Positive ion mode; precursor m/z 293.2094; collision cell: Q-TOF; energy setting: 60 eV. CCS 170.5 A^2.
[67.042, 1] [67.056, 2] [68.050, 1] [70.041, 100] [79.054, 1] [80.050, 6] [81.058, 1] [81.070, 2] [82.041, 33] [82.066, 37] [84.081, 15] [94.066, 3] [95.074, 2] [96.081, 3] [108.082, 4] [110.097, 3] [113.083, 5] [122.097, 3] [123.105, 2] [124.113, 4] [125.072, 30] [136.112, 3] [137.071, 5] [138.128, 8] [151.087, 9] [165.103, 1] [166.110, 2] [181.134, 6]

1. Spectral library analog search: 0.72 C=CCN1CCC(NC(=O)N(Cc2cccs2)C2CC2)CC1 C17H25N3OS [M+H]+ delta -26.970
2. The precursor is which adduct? [M+H]+
3. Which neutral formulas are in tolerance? C13H29ClN4O (-3.0 ppm), C14H24N6O (+3.3 ppm), C15H29FO4 (-9.8 ppm); 12 CHNOPSFCl formulas within 10 ppm
4. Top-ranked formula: C14H24N6O
5. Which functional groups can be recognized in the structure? tertiary amine, urea, piperidine
6. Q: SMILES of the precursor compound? C=C(C)CN1CCC(NC(=O)N(C)Cc2nnc[nH]2)CC1
7. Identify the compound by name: 3-methyl-1-[1-(2-methylprop-2-en-1-yl)piperidin-4-yl]-3-[(4H-1,2,4-triazol-3-yl)methyl]urea
